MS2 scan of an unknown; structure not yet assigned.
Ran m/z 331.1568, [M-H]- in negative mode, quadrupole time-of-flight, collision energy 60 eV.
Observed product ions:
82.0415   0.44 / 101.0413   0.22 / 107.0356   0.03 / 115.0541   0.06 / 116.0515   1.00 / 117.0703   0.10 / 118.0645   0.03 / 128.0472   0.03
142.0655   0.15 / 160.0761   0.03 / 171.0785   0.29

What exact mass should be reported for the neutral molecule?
332.1637
Give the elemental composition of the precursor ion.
C20H19N4O-
Peak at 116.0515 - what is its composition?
C8H6N-
Elemental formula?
C20H20N4O
Ring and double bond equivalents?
13
Which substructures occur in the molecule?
amide; benzene ring
Give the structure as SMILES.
Cc1nc(C(NC(=O)C2CC2c2ccccc2)c2ccccc2)n[nH]1
Exam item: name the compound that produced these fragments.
N-[(5-methyl-1H-1,2,4-triazol-3-yl)(phenyl)methyl]-2-phenylcyclopropane-1-carboxamide
